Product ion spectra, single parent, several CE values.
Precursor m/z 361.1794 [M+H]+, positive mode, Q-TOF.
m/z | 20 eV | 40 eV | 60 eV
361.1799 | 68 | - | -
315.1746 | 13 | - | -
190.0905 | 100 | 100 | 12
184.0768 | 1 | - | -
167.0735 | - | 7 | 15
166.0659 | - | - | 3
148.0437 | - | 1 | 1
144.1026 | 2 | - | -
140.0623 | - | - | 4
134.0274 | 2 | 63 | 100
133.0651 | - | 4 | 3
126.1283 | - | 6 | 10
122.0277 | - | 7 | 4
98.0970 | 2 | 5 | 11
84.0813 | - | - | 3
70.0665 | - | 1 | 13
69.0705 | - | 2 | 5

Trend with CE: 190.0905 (C8H16NO2S+) dominant early, 134.0274 (C4H8NO2S+) dominant late.
Label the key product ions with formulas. 315.1746 C15H27N2O3S+; 190.0905 C8H16NO2S+; 134.0274 C4H8NO2S+; 98.0970 C6H12N+; 70.0665 C4H8N+. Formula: C16H28N2O5S. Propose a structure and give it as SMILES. CCCCC(C(=O)N1CC(C)C(C)(C(=O)O)C1)N1CCCS1(=O)=O.
